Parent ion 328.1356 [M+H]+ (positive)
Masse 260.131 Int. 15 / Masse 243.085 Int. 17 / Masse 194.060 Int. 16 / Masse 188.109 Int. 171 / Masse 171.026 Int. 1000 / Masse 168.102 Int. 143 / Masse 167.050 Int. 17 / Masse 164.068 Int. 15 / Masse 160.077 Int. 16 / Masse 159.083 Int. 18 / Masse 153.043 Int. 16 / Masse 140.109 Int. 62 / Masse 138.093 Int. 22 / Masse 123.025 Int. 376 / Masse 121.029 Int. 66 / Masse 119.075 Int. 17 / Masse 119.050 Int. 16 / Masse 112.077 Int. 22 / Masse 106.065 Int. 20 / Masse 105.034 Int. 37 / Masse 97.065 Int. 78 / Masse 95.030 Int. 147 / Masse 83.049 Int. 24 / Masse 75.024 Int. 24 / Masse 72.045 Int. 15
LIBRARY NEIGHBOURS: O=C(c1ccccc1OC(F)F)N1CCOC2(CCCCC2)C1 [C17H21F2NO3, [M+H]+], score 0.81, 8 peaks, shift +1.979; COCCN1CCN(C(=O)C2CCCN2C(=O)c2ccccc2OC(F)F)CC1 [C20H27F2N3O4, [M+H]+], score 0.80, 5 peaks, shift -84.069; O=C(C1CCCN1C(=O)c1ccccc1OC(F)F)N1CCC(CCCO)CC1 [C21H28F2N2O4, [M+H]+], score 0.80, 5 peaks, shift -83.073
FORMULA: C16H19F2NO4
FRAGMENTS: 171.026 C8H5F2O2+; 168.102 C9H14NO2+; 97.065 C6H9O+
SMILES: FC(F)Oc1ccccc1C(=O)N1CCOC2(CCOCC2)C1
NAME: 4-[2-(difluoromethoxy)benzoyl]-1,9-dioxa-4-azaspiro[5.5]undecane
INSTRUMENT: Bruker timsTOF Pro 2
COLLISION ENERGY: 40 eV
CCS: 168.4
